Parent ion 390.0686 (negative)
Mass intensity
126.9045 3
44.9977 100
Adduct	[M+HCOO]-
Formula	C14H19NO5S2
Rdbe	6
Groups	sulfone, sulfonamide, benzene ring, pyrrolidine
Smiles	CS(=O)(=O)C1CCN(S(=O)(=O)c2ccc3c(c2)CCCO3)C1
Instrument	Orbitrap ID-X
Collision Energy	NCE 20
